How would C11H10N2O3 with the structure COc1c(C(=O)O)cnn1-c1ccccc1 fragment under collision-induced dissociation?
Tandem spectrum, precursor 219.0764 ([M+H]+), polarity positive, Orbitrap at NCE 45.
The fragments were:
* 160.0630=999 <C9H8N2O+>
* 186.0423=967 <C10H6N2O2+>
* 133.0522=941
* 131.0603=835 <C8H7N2+>
* 119.0603=708
* 132.0681=681 <C8H8N2+>
* 144.0443=669 <C9H6NO+>
* 159.0552=575 <C9H7N2O+>
